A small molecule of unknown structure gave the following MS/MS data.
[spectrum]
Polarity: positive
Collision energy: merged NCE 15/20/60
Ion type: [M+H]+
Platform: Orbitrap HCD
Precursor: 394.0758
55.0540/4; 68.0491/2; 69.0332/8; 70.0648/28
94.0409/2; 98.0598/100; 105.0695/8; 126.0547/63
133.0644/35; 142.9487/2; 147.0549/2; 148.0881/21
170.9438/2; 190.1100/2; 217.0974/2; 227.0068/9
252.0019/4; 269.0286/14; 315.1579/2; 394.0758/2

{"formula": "C17H20BrN3O3", "smiles": "CC(C)C(Oc1ccc(Br)cc1)c1noc(CN2CCCC2=O)n1"}
